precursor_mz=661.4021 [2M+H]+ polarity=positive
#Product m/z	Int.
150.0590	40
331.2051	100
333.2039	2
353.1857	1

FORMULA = C16H30N2O3S
FRAGMENTS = 331.2051 C16H31N2O3S+, 150.0590 C5H12NO2S+
SMILES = CC(C)C1CCC(CNC(=O)N2CCC(S(C)(=O)=O)C2)CC1
NAME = 3-methanesulfonyl-N-{[4-(propan-2-yl)cyclohexyl]methyl}pyrrolidine-1-carboxamide
INSTRUMENT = Bruker timsTOF Pro 2
COLLISION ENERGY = 40 eV
CCS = 262.0
